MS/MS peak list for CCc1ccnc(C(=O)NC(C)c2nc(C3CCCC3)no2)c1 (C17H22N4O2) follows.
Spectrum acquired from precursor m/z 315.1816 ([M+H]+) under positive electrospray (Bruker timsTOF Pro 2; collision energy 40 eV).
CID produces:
'77.0391' '0.029' C6H5+, '79.0547' '0.038', '106.0658' '1.000' C7H8N+, '124.0762' '0.048', '133.0763' '0.027' C8H9N2+, '134.0603' '0.212' C8H8NO+, '177.1025' '0.129' C10H13N2O+
